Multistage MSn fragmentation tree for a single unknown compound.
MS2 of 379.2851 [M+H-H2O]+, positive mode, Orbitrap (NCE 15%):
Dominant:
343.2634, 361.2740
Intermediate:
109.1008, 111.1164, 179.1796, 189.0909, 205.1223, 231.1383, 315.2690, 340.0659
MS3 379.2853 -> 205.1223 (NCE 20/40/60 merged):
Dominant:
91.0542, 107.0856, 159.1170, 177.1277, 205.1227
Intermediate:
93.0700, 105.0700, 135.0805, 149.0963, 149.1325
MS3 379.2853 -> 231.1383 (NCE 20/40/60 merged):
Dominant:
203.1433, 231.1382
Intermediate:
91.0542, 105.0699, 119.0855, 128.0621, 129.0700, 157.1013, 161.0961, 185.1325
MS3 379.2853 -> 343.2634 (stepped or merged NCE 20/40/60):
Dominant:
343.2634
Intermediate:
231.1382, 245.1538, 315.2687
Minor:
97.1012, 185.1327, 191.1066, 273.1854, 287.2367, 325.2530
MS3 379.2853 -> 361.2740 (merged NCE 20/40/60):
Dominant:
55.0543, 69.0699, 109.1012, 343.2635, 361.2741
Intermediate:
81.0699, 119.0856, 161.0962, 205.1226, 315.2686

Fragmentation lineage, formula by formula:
C23H39O4+ -(C10H22O2)-> C13H17O2+
C23H39O4+ -(C8H20O2)-> C15H19O2+
C23H39O4+ -(H4O2)-> C23H35O2+
C23H39O4+ -(H2O)-> C23H37O3+
1. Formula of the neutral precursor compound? C23H40O5
2. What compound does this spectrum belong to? Radiclonic acid
3. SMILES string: CCC(C)CC(C)CC(CO)CC(C)C=C(C)C=C(CC(C)C(=O)O)C(=O)O
